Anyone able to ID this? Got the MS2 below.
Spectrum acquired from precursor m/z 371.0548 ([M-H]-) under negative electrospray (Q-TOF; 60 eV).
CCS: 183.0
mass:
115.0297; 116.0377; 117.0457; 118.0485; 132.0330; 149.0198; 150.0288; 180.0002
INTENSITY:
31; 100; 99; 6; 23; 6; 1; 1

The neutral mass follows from [M-H]- as 371.0548 + 1.0073 = 372.0621 Da.
Formula: C13H11F3N6O2S, +1.2 ppm, RDBE 10 (one of 179 candidates at 10 ppm).
Given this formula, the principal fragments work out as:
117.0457 C7H5N2-, loss of C6H5F3N4O2S
115.0297 C7H3N2-, loss of C6H7F3N4O2S
Fragment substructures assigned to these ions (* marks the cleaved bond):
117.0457 *c1c[nH]c2ncccc12
115.0297 *c1c[nH]c2ncccc12
The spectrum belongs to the C13H11F3N6O2S compound O=S(=O)(c1c[nH]c2ncccc12)N1CCn2c(nnc2C(F)(F)F)C1.
